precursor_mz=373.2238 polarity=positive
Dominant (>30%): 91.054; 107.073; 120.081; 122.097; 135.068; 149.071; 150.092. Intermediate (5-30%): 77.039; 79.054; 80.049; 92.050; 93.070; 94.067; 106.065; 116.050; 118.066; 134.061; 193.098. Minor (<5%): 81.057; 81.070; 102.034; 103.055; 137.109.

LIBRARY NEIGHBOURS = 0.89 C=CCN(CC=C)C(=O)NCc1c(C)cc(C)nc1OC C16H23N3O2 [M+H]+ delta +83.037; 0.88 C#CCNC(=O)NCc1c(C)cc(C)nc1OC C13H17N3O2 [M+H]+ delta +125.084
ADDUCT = [M+H]+
FORMULA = C20H28N4O3
PRECURSOR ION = C20H29N4O3+
RDBE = 9
GROUPS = amide, methoxy, pyridine, pyrazole
SMILES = COc1nc(C)cc(C)c1CN(C)C(=O)c1nn(C)c2c1CC(C)OC2C
INSTRUMENT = Bruker timsTOF Pro 2
COLLISION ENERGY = 60 eV
CCS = 196.1
